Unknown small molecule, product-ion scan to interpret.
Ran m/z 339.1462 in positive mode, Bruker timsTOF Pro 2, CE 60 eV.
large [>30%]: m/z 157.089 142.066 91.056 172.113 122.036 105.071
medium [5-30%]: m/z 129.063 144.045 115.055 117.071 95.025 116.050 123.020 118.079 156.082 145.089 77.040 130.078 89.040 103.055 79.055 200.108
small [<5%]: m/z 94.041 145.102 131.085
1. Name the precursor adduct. [M+H]+
2. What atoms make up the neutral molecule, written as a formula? C18H18N4O3
3. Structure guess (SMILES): CC(C)(C)c1ccc(-c2cc(NC(=O)c3ccc(=O)[nH]n3)on2)cc1
